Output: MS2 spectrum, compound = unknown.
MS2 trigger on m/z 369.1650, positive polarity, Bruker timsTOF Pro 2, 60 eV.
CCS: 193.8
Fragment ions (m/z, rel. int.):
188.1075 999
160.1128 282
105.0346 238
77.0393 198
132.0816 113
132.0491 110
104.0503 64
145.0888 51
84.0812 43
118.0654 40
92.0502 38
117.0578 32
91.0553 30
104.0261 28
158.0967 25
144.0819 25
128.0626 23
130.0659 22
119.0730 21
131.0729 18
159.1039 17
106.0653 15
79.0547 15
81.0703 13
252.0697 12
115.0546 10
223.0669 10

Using [M+H]+, the arithmetic 369.1650 - 1.0073 gives 368.1577 Da for M.
Formula: C18H25FN2O3S, +2.0 ppm, RDBE 7 (one of 82 candidates at 10 ppm).
With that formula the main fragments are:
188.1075 C12H14NO+, loss of C6H12FNO2S
145.0888 C10H11N+, loss of C8H15FNO3S
132.0816 C6H11FNO+, loss of C12H15NO2S
132.0491 C5H10NOS+, loss of C13H16FNO2
118.0654 C8H8N+, loss of C10H18FNO3S
117.0578 C8H7N+, loss of C10H19FNO3S
104.0503 C4H7FNO+, loss of C14H19NO2S
84.0812 C5H10N+, loss of C13H16FNO3S; tetrahydropyridinium (piperidine type)
Cleavage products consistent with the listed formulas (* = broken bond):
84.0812 *N1CCCCC1
Matched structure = rac-N-[(1R,2R)-2-fluorocyclohexyl]-4-(piperidine-1-sulfonyl)benzamide, C18H25FN2O3S, O=C(NC1CCCCC1F)c1ccc(S(=O)(=O)N2CCCCC2)cc1
